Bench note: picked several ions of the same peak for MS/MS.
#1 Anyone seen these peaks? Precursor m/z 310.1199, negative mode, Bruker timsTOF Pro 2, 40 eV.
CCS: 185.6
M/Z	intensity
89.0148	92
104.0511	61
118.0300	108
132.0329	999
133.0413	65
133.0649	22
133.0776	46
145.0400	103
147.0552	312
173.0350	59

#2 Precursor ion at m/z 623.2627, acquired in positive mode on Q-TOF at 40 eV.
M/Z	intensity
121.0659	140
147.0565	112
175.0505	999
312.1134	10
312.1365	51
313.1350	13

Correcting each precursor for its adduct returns 311.1272 from 310.1199 as [M-H]-, 311.1277 from 623.2627 as [2M+H]+.
FORMULA	C17H17N3O3
FRAGMENTS	from the [2M+H]+ precursor, 175.0505 C9H7N2O2+, 147.0565 C8H7N2O+, 121.0659 C8H9O+
SMILES	COc1cccc(CNC(=O)Cn2ccc(C)c(C#N)c2=O)c1
NAME	2-(3-cyano-4-methyl-2-oxo-1,2-dihydropyridin-1-yl)-N-[(3-methoxyphenyl)methyl]acetamide
